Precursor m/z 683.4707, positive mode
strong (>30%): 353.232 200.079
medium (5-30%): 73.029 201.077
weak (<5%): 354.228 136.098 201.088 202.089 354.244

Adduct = [2M+Na]+
Formula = C19H30N4O
Fragments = 353.232 C19H30N4NaO+; 201.077 C10H9N4O+; 200.079 C9H11N3NaO+
Groups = urea, imidazole
Smiles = O=C(NCc1cn2c(n1)CCCC2)N(CC1CC1)C1CCCCC1
Name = 1-cyclohexyl-1-(cyclopropylmethyl)-3-({5H,6H,7H,8H-imidazo[1,2-a]pyridin-2-yl}methyl)urea
Instrument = Bruker timsTOF Pro 2
Collision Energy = 60 eV
Ccs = 264.9
